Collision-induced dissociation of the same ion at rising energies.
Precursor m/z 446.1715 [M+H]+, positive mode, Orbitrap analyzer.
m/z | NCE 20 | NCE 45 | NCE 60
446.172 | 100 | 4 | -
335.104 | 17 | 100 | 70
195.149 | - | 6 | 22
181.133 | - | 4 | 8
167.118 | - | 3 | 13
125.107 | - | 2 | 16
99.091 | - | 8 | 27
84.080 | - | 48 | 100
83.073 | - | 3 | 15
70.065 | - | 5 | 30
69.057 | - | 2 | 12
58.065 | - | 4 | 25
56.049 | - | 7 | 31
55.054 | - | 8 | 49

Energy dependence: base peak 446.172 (C20H27F3N3O3S+) at low CE -> 84.080 (C5H10N+) at high CE.
FORMULA: C20H26F3N3O3S
SMILES: O=C1C(N2CCCN(S(=O)(=O)c3ccccc3C(F)(F)F)CC2)CCN1CC1CC1
